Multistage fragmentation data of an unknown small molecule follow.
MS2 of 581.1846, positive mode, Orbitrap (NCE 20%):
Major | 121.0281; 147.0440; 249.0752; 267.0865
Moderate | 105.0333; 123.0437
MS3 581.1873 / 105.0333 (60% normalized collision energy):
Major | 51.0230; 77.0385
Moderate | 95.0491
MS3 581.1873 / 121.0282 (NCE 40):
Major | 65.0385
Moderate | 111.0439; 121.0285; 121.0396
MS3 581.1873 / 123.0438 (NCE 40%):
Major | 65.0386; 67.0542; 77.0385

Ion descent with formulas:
C27H33O14+, minus C20H28O13 gives C7H5O+
C27H33O14+, minus C20H28O12 gives C7H5O2+
C27H33O14+, minus C20H26O12 gives C7H7O2+
ADDUCT	[M+H]+
FORMULA	C27H32O14
CLASS	Carbohydrates and carbohydrate conjugates
SMILES	O=C(OCC1OC(Oc2ccc(O)cc2COC(=O)C2(O)C(O)CCC(O)C2O)C(O)C(O)C1O)c1ccccc1
